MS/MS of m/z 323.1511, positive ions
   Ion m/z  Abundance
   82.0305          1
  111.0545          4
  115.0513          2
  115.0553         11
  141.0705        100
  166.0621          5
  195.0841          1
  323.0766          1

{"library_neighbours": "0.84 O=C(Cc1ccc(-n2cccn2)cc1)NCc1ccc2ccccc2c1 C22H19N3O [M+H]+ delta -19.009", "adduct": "[M+H]+", "neutral_mass": "322.1430", "formula": "C18H18N4O2", "rdbe": "12", "smiles": "Cc1noc(C2CN(C(=O)NCc3cccc4ccccc34)C2)n1", "instrument": "Bruker timsTOF Pro 2", "collision_energy": "20/40/60 eV combined", "ccs": "255.2"}
